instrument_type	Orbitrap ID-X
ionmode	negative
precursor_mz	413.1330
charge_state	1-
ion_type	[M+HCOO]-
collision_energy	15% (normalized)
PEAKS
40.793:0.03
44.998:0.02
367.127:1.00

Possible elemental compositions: C18H19F3N2O3 (+0.1 ppm), C9H21F4N6O3P (-0.2 ppm), C14H25ClN2O7 (-0.6 ppm), C16H30ClO3PS (+1.7 ppm), C14H29N2O3PS2 (-2.5 ppm); 53 CHNOPSFCl formulas within 5 ppm
Top-ranked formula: C18H19F3N2O3
Proposed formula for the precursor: C19H20F3N2O5-
Output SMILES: COCCn1cc(C(=O)NC(C)c2cccc(C(F)(F)F)c2)ccc1=O
